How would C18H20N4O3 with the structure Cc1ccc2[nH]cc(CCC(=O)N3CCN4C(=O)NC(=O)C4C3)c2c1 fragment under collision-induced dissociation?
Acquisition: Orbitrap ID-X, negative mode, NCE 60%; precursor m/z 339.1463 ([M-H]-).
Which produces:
Masse 41.9983, Int. 100 [CNO-]
Masse 58.0296, Int. 9 [C2H4NO-]
Masse 83.0614, Int. 5 [C4H7N2-]
Masse 111.0201, Int. 71 [C4H3N2O2-]
Masse 125.0358, Int. 11 [C5H5N2O2-]
Masse 137.0358, Int. 11 [C6H5N2O2-]
Masse 154.0625, Int. 16 [C6H8N3O2-]
Masse 196.0733, Int. 10 [C8H10N3O3-]
